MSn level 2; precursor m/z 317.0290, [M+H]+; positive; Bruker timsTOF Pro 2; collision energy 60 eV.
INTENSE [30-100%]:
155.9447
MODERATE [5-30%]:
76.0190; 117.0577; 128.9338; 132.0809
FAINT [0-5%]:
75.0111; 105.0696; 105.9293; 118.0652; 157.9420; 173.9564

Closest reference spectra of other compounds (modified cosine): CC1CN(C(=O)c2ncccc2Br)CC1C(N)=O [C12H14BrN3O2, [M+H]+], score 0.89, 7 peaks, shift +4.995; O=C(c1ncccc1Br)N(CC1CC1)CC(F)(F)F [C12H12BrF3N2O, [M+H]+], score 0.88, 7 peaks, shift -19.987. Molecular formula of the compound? C15H13BrN2O. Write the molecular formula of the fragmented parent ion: C15H14BrN2O+. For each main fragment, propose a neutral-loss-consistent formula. 155.9447 C5H3BrN+; 132.0809 C9H10N+; 117.0577 C8H7N+; 76.0190 C5H2N+. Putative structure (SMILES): Cc1ccc2c(c1)N(C(=O)c1ncccc1Br)CC2. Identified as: 1-(3-bromopyridine-2-carbonyl)-6-methyl-2,3-dihydro-1H-indole.
